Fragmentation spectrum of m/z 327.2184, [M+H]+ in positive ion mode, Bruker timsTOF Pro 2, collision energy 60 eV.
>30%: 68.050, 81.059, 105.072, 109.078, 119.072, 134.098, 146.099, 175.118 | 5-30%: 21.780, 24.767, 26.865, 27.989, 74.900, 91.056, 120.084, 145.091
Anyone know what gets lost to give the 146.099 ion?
C9H15N3O
Neutral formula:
C19H26N4O
Which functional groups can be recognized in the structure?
amide, aniline nitrogen, benzene ring, piperazine, pyrazole
Proposed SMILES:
Cc1cccc(N2CCN(C(=O)CC(C)c3cnn(C)c3)CC2)c1
What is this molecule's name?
3-(1-methyl-1H-pyrazol-4-yl)-1-[4-(3-methylphenyl)piperazin-1-yl]butan-1-one
